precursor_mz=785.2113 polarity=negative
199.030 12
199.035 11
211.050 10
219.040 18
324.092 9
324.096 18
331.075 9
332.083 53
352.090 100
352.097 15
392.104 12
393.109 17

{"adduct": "[2M-H]-", "formula": "C19H15F4N3O2", "precursor_ion": "C38H29F8N6O4-", "fragments": "352.090 C19H12F2N3O2-", "groups": "amide, benzene ring, pyrazole, trifluoromethyl, aryl fluoride", "smiles": "Cc1ccc(-n2[nH]c(C(=O)NC(c3ccc(F)cc3)C(F)(F)F)cc2=O)cc1", "name": "1-(4-methylphenyl)-5-oxo-N-[2,2,2-trifluoro-1-(4-fluorophenyl)ethyl]-2,5-dihydro-1H-pyrazole-3-carboxamide", "instrument": "Bruker timsTOF Pro 2", "collision_energy": "60 eV", "ccs": "273.7"}
